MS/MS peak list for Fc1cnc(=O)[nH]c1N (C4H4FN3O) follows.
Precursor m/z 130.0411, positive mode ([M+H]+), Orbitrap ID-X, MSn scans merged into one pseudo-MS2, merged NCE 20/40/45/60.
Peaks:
* 130.0407 [100] <C4H5FN3O+>
* 113.0144 [27] <C4H2FN2O+>
* 58.0086 [18]
* 85.0195 [9] <C3H2FN2+>
* 87.0349 [6] <C3H4FN2+>
* 112.0304 [4] <C4H3FN3+>
* 60.0241 [3]
